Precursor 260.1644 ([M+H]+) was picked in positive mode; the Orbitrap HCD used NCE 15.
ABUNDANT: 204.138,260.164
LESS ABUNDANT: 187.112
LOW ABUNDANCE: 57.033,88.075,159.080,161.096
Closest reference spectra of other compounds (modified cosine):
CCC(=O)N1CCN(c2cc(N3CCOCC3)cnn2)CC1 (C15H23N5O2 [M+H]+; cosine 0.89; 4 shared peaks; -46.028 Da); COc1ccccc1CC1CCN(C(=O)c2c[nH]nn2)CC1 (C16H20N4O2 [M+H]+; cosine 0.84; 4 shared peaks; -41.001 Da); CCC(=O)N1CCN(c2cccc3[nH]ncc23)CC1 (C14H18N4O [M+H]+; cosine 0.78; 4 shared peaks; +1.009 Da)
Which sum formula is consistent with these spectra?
C16H21NO2
Formula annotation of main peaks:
204.138 C13H18NO+; 187.112 C13H15O+; 161.096 C11H13O+
What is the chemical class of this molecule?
Benzenoids > Indanes
Detected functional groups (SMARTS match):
amide, benzene ring
Resolved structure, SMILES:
CCC(=O)NCCC1CCc2ccc3c(c21)CCO3
Identify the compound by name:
Ramelteon
